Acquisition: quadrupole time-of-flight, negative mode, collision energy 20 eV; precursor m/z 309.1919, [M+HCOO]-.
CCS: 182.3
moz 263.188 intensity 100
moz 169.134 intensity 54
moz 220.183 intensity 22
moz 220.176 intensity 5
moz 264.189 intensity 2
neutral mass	264.1950
candidate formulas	C13H28O5 (+0.1 ppm), C14H24N4O (-5.0 ppm), C14H29FOS (+5.2 ppm), C11H25FN4O2 (-9.3 ppm), C17H28S (+9.6 ppm); 6 CHNOPSFCl formulas within 10 ppm
formula	C14H24N4O
fragments	263.188 C14H23N4O-; 169.134 C9H17N2O-
groups	urea, pyrazole
smiles	Cc1n[nH]cc1CNC(=O)NCC1CCC(C)CC1
